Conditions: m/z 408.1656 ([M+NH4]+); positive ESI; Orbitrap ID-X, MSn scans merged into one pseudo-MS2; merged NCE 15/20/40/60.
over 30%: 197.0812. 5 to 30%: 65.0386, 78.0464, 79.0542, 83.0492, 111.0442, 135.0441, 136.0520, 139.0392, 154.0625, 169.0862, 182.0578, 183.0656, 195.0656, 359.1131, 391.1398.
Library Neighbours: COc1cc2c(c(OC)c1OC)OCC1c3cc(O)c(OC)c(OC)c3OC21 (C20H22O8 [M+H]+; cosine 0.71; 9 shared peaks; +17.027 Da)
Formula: C20H22O8
Fragments: 197.0812 C10H13O4+; 154.0625 C8H10O3+; 136.0520 C8H8O2+; 111.0442 C6H7O2+; 83.0492 C5H7O+
Smiles: COC1=C(OC)C(=O)C(C2COc3c(cc(OC)c(OC)c3OC)C2)=CC1=O
Name: Abruquinone b
